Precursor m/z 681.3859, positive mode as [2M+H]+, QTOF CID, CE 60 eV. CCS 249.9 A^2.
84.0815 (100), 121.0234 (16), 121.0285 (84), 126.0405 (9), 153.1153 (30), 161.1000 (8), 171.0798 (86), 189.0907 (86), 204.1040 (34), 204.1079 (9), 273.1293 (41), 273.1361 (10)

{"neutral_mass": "340.1899", "formula": "C19H24N4O2", "diagnostic_ions": "84.0815 = tetrahydropyridinium (piperidine type)", "groups": "amide; benzene ring; piperidine", "smiles": "O=C(c1ccccc1OC1CCCC1)N1CCCC(n2cncn2)C1"}
